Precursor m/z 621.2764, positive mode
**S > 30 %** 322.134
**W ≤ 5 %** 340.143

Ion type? [2M+Na]+. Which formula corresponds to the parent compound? C17H18FN3O. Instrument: Bruker timsTOF Pro 2. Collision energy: 20/40/60 eV combined. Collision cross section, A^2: 250.1.
